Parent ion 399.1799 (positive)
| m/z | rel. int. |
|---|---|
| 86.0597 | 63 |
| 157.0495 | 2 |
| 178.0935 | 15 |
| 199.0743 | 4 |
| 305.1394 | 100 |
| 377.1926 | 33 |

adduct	[M+Na]+
neutral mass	376.1899
candidate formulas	C22H24N4O2 (+2.0 ppm), C12H30FN4O6P (+5.3 ppm), C17H24F4N4O (+5.5 ppm), C11H26F2N6O6 (+6.6 ppm), C20H23F3N4 (+8.5 ppm); 70 CHNOPSFCl formulas within 10 ppm
formula	C22H24N4O2
smiles	Cc1c(COc2ccccc2)cccc1NC1CCN(c2cnn(C)c2)C1=O
instrument	Bruker timsTOF Pro 2
collision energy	40 eV
ccs	266.7
